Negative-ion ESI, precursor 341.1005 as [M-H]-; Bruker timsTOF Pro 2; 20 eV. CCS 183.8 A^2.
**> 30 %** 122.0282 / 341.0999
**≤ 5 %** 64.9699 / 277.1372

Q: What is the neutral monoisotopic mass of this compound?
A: 342.1072
Q: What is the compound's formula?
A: C15H22N2O3S2
Q: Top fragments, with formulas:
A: 122.0282 C3H8NO2S-
Q: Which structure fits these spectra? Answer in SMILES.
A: CC(C)NS(=O)(=O)C1CCN(C(=O)c2ccc(SC)cc2)C1
